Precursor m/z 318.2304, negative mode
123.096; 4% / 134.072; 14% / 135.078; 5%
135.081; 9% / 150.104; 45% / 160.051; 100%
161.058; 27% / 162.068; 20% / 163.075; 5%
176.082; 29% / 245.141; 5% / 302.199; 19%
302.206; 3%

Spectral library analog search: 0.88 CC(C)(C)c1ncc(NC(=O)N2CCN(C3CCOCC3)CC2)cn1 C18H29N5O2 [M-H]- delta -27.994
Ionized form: [M-H]-
Write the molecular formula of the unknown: C17H29N5O
Name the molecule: N-(2-tert-butylpyrimidin-5-yl)-3-(diethylamino)pyrrolidine-1-carboxamide
Best-matching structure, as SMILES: CCN(CC)C1CCN(C(=O)Nc2cnc(C(C)(C)C)nc2)C1
MS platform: Bruker timsTOF Pro 2
Which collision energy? 60 eV
Collision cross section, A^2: 193.8
